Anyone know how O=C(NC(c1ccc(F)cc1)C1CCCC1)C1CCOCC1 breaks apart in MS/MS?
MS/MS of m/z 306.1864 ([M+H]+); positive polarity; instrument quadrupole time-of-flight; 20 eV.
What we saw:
m/z,RelativeIntensity,Ion
109.046,0.46,C7H6F+
113.061,0.04,C6H9O2+
130.087,0.07,C6H12NO2+
177.108,1.00,C12H14F+
306.187,0.09,C18H25FNO2+
CCS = 175.1
